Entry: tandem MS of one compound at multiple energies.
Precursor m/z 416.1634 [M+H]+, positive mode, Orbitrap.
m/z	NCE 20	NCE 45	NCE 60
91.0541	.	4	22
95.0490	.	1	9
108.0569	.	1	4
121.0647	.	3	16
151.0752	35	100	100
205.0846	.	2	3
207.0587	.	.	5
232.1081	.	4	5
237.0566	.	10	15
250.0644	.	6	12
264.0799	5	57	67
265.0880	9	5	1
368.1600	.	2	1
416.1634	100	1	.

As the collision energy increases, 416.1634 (C21H26N3O4S+) gives way to 151.0752 (C9H11O2+) as the dominant ion.
1. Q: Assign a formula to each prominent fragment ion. 264.0799 C12H14N3O2S+; 250.0644 C11H12N3O2S+; 151.0752 C9H11O2+; 121.0647 C8H9O+; 91.0541 C7H7+
2. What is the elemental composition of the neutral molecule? C21H25N3O4S
3. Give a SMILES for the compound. CCCc1cnc2c(c1SCc1cc(OC)cc(OC)c1)c(=O)n(C)c(=O)n2C
